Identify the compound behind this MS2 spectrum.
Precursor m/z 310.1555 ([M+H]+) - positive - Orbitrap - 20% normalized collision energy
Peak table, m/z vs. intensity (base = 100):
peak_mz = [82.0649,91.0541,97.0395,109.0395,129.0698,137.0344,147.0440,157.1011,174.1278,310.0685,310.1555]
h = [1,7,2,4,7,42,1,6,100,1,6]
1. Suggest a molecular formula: C18H19N3O2
2. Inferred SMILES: O=C(Cn1ncccc1=O)N1CC2(CC(c3ccccc3)C2)C1
